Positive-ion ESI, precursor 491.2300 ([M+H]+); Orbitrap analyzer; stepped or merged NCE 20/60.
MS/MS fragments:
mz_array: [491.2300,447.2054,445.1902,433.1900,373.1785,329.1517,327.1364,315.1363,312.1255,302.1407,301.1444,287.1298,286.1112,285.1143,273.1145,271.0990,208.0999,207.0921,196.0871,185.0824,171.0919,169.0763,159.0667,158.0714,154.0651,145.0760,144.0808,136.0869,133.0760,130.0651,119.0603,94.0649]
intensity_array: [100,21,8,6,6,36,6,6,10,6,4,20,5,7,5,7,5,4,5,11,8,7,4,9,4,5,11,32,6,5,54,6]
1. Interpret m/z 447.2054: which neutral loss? C2H4O
2. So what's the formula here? C28H26N8O
3. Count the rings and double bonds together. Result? 20
4. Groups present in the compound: aniline nitrogen, benzene ring, pyridine, morpholine, pyrimidine
5. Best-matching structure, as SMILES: c1cc(Nc2nccc(-c3cccc(N4CCOCC4)c3)n2)ccc1-n1cnc(-c2ccc(C)nc2)n1
